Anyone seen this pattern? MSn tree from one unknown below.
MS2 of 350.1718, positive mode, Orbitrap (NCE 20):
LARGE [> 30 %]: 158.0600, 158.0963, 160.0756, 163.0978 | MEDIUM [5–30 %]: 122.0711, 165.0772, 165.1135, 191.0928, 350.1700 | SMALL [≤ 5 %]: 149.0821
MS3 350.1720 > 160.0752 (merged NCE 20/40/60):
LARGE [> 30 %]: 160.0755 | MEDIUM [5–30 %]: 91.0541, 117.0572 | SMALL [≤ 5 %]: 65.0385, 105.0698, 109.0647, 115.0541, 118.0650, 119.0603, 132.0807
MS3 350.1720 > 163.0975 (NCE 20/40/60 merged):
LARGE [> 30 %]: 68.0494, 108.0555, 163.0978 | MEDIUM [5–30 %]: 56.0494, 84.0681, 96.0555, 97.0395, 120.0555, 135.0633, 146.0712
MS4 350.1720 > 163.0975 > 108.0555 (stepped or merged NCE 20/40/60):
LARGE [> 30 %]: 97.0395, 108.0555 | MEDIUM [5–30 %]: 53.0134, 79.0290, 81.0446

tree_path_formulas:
C18H20N7O+ -(C10H9N3O)-> C8H11N4+ -(C3H5N)-> C5H6N3+
adduct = [M+H]+
formula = C18H19N7O
smiles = Cc1ccc(-n2cc(C(=O)N3CCN(c4ncccn4)CC3)nn2)cc1
name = 2-{4-[1-(4-methylphenyl)-1H-1,2,3-triazole-4-carbonyl]piperazin-1-yl}pyrimidine
